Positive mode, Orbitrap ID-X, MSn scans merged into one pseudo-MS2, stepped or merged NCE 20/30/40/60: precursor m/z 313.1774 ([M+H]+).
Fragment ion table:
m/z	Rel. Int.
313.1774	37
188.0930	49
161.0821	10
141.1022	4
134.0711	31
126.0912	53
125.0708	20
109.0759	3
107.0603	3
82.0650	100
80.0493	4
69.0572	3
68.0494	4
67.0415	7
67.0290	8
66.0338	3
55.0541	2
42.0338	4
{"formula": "C16H20N6O", "smiles": "Cc1cc(C)n2ncc(-c3noc(CCC4CCNC4)n3)c2n1"}
